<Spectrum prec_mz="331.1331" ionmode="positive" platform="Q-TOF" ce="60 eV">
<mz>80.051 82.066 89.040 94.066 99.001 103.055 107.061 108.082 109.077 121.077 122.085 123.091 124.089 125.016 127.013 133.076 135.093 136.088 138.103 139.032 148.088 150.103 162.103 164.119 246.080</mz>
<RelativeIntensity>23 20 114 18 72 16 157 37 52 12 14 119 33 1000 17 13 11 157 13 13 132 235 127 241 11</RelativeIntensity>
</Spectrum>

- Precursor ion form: [M+H]+
- Which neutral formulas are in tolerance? C17H21F3OS (-2.1 ppm), C9H21Cl2FN8 (+2.4 ppm), C19H19FO4 (-2.8 ppm), C17H19ClN4O (+3.3 ppm), C13H25F2O3PS (+8.5 ppm); 63 CHNOPSFCl formulas within 10 ppm
- Give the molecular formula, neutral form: C17H19ClN4O
- Top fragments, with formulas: 150.103 C8H12N3+; 148.088 C8H10N3+; 125.016 C7H6Cl+; 124.089 C6H10N3+; 109.077 C6H9N2+; 89.040 C7H5+
- Structural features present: lactam; benzene ring; piperazine; pyrimidine; aryl chloride
- Library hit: 1-[(3-chlorophenyl)methyl]-4-(4,6-dimethylpyrimidin-2-yl)piperazin-2-one
- Annotated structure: Cc1cc(C)nc(N2CCN(Cc3cccc(Cl)c3)C(=O)C2)n1
